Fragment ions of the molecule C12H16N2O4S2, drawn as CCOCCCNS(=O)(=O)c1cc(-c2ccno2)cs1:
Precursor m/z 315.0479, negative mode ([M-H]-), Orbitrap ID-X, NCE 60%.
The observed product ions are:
m/z	Relative %	annotation
63.962	24	O2S-
64.970	45	HO2S-
65.998	100	C3NO-
82.995	11	C4H3S-
105.975	11
107.991	43
122.990	13
150.001	45	C7H4NOS-
